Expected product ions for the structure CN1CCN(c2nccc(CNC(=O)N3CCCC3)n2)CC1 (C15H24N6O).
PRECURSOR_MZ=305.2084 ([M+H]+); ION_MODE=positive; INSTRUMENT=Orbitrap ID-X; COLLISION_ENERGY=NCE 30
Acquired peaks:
# Low [<5%]
98.0601 [C5H8NO+]
# Mid [5-30%]
72.0808 [C4H10N+]
# High [>30%]
234.1352 [C11H16N5O+],177.0772 [C8H9N4O+]
